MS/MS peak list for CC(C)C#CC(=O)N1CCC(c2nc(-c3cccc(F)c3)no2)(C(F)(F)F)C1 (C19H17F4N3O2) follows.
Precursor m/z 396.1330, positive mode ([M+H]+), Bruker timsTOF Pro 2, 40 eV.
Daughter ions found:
M/Z | INTENSITY | ion
:-: | :-: | :-:
65.0385 | 18 | C5H5+
67.0542 | 47 | C5H7+
95.0492 | 100 | C6H7O+
146.0416 | 5 | C6H6F2NO+
163.0303 | 10 | C8H4FN2O+
166.0487 | 5 | C6H7F3NO+
262.0794 | 2 | 
CCS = 192.7
